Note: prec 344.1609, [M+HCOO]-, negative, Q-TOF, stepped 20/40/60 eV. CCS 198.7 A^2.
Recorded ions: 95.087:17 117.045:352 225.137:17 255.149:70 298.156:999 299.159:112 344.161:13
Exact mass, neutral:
299.1634
Neutral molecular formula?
C17H21N3O2
Neutral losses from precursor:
CH2O2 (formic acid from the adduct) to 298.156
Resolved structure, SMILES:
N#Cc1ccc(N2CCC(C3OCCC3C(N)=O)CC2)cc1
Name:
(2R,3S)-2-[1-(4-cyanophenyl)piperidin-4-yl]oxolane-3-carboxamide
